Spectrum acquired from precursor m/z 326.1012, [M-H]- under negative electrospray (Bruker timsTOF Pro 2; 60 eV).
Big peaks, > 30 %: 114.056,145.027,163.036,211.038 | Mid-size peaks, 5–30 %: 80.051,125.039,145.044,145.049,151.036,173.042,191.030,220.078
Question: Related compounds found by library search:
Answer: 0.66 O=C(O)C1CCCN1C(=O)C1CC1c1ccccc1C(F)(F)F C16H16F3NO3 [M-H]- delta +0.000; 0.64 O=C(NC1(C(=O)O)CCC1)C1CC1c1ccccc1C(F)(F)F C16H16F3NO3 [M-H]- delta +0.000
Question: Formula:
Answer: C16H16F3NO3
Question: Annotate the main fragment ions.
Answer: 211.038 C11H6F3O-, 163.036 C10H5F2-, 145.027 C7H4F3-
Question: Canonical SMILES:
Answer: C1(C(=O)O)CCCN1C(=O)C1CC1c1ccc(C(F)(F)F)cc1
